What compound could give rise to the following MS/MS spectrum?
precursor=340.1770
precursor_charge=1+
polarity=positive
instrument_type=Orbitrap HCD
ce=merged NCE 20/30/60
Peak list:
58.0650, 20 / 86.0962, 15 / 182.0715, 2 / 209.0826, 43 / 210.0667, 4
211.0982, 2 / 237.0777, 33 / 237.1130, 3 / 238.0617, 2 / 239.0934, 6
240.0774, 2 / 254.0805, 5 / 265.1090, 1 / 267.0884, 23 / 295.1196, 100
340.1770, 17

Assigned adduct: [M+H]+. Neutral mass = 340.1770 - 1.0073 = 339.1697 Da.
Mass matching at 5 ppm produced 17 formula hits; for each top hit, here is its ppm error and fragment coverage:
C9H23FN9O2P +0.3 ppm, 91%
C10H23ClFN9O -0.3 ppm, 73%
C18H21N5O2 +0.6 ppm, 93%
C10H22F5N5O2 +1.1 ppm, 90%
C14H26FNO7 +1.2 ppm, 90%
Final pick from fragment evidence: C18H21N5O2, at +0.6 ppm, RDBE 11.
Can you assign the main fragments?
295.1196 C16H15N4O2+, loss of dimethylamine or ethylamine (C2H7N)
267.0884 C14H11N4O2+, loss of C4H11N
254.0805 C13H10N4O2+, loss of C5H12N
239.0934 C13H11N4O+, loss of C5H11NO
237.0777 C13H9N4O+, loss of C5H13NO
210.0667 C12H8N3O+, loss of C6H14N2O
209.0826 C12H9N4+, loss of C6H13NO2
86.0962 C5H12N+, loss of C13H10N4O2
58.0650 C3H8N+, loss of C15H14N4O2; dimethyliminium
Proposed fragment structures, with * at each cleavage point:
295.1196 *CCCNc1ccn2ncc(-c3ccc4c(c3)OCO4)c2n1
267.0884 *CNc1ccn2ncc(-c3ccc4c(c3)OCO4)c2n1
254.0805 *Nc1ccn2ncc(-c3ccc4c(c3)OCO4)c2n1
86.0962 *CCCN(C)C
What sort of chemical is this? Organoheterocyclic compounds > Pyrazolopyrimidines > Pyrazolo1,5-apyrimidines
The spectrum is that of RET-IN-3, C18H21N5O2, SMILES CN(C)CCCNc1ccn2ncc(-c3ccc4c(c3)OCO4)c2n1.
